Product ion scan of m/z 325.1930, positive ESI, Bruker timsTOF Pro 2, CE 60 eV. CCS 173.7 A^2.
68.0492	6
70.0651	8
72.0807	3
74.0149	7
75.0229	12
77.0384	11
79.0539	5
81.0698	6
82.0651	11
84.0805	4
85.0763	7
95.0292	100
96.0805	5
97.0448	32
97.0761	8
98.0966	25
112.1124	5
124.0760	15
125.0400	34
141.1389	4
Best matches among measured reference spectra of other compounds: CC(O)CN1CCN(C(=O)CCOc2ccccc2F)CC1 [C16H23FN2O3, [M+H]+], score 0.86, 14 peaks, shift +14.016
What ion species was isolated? [M+H]+
What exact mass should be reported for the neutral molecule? 324.1849
Candidate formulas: C10H25FN8OS (+0.4 ppm), C17H25FN2O3 (+2.5 ppm), C15H27F3N2S (+3.1 ppm), C20H24N2O2 (+6.0 ppm); 27 CHNOPSFCl formulas within 10 ppm
Empirical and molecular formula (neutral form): C17H25FN2O3
Assigned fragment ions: 125.0400 C7H6FO+, 124.0760 C7H10NO+, 98.0966 C6H12N+, 97.0448 C6H6F+, 95.0292 C6H4F+, 82.0651 C5H8N+, 77.0384 C6H5+, 75.0229 C6H3+
Informative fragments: 77.0384 = phenyl
Tentative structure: CC(C)(O)CN1CCN(C(=O)CCOc2cccc(F)c2)CC1
